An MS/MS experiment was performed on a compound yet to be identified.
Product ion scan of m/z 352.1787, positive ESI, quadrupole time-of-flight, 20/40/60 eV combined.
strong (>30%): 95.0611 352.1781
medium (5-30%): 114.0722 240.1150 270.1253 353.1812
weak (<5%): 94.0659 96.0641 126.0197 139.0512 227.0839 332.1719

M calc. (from [M+H]+): 352.1787 - 1.0073 = 351.1714 Da
Elemental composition C16H22FN5O3 (+2.2 ppm, RDBE 8), picked from 40 formulas within 10 ppm.
Breaking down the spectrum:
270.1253 C12H17FN3O3+, loss of C4H6N2
240.1150 C11H15FN3O2+, loss of C5H8N2O
114.0722 C6H9FN+, loss of C10H14N4O3
Annotated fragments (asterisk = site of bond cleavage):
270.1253 *CN1CC(F)CC1CN(C)C(=O)c1cc(OC)no1
240.1150 *CN1CC(F)CC1CN(C)C(=O)c1cc(*)no1
114.0722 *CC1CC(F)CN1C*
Hence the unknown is COc1cc(C(=O)N(C)CC2CC(F)CN2Cc2nccn2C)on1, corresponding to C16H22FN5O3.
